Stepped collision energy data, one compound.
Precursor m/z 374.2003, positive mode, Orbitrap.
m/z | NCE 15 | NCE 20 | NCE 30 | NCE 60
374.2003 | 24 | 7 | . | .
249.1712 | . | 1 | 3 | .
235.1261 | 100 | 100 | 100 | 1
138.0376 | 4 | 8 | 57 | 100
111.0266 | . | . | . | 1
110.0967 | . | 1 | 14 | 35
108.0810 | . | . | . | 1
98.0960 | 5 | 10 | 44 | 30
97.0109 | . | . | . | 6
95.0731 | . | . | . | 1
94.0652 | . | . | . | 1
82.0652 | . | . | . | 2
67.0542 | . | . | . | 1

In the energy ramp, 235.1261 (C13H19N2S+) starts as the base peak and 138.0376 (C7H8NS+) ends as it.
Precursor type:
[M+H]+
Write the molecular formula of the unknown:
C19H27N5OS
Proposed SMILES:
c1(CN2CCC(CN(C)c3nccnc3OC)CC2)nc2c(s1)CCC2
